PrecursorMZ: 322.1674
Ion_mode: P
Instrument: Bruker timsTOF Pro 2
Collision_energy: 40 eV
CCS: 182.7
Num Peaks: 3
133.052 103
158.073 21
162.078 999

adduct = [M+H]+
neutral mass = 321.1590
precursor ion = C18H20N5O+
formula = C18H19N5O
rdbe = 12
smiles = COc1cccc(C2=CCN(c3ncnc4c3cnn4C)CC2)c1
name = 4-(3-methoxyphenyl)-1-{1-methyl-1H-pyrazolo[3,4-d]pyrimidin-4-yl}-1,2,3,6-tetrahydropyridine
